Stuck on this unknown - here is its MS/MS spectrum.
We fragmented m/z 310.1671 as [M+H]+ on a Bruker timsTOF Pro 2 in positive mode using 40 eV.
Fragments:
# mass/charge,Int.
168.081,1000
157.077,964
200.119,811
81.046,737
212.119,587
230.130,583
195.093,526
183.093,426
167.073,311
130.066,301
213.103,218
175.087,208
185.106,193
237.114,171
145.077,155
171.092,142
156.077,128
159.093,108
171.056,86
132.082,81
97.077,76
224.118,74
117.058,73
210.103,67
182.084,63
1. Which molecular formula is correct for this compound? C17H19N5O
2. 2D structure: c1ccc(-n2nccc2C2OCCC2NCc2ncc[nH]2)cc1
